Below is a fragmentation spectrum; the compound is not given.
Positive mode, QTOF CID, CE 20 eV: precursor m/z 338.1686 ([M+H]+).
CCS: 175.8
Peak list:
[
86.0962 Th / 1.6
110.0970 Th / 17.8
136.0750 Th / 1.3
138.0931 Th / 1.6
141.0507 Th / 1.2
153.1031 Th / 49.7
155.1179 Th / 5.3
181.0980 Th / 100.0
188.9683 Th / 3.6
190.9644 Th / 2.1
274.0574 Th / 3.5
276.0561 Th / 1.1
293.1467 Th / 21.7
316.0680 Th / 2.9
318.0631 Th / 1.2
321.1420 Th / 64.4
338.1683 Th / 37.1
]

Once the [M+H]+ adduct is accounted for, M = 338.1686 - 1.0073 = 337.1613 Da.
formula_candidates=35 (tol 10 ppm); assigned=C17H21F2N3O2; error=+3.4 ppm; rdbe=8
Fragment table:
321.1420 C17H19F2N2O2+, loss of ammonia (H3N)
293.1467 C16H19F2N2O+, loss of formamide (or NH3 + CO) (CH3NO)
181.0980 C9H13N2O2+, loss of C8H9F2N
155.1179 C8H15N2O+, loss of C9H7F2NO
110.0970 C7H12N+, loss of C10H10F2N2O2
These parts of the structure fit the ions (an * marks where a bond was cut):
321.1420 *C(=O)C12CCCC1CN(C(=O)NC(c1ccccc1)C(F)F)C2
293.1467 *C12CCCC1CN(C(=O)NC(c1ccccc1)C(F)F)C2
181.0980 *C(=O)N1CC2CCCC2(C(N)=O)C1
155.1179 *N1CC2CCCC2(C(N)=O)C1
What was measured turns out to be C(F)(F)C(NC(=O)N1CC2CCCC2(C(N)=O)C1)c1ccccc1, i.e. C17H21F2N3O2.
Mirror-image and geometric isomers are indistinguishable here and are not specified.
